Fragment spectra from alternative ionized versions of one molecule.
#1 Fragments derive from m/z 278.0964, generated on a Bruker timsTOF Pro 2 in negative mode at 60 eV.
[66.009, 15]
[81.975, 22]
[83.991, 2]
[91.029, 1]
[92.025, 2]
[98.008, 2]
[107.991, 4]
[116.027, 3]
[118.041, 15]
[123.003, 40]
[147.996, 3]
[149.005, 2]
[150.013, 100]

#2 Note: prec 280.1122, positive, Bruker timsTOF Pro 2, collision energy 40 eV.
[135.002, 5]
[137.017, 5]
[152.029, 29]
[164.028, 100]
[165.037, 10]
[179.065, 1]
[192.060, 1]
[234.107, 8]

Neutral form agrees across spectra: 279.1037 from 278.0964 as [M-H]-; 279.1049 from 280.1122 as [M+H]+.
- Molecular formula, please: C13H17N3O2S
- Note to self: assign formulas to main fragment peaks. from the [M-H]- precursor, 150.013 C6H4N3S-
- Please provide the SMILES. CCC(CC)(CNc1ncnc2ccsc12)C(=O)O
